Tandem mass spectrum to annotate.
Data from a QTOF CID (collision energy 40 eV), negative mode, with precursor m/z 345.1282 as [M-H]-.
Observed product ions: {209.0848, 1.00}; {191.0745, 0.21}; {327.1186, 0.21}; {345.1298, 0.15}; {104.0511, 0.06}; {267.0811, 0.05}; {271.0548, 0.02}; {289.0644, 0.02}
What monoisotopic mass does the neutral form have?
346.1351
What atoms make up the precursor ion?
C18H21N2O3S-
Major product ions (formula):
327.1186 C18H19N2O2S-; 267.0811 C12H15N2O3S-; 209.0848 C14H11NO-; 104.0511 C7H6N-
Assign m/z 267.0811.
C12H15N2O3S-
What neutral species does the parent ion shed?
H2O (water) to 327.1186; C6H6 (benzene) to 267.0811
Best-fit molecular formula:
C18H22N2O3S
So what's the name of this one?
N-[3-(tert-butylsulfamoyl)-2-methylphenyl]benzamide
Output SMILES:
c1ccccc1C(=O)Nc1cccc(S(=O)(=O)NC(C)(C)C)c1C
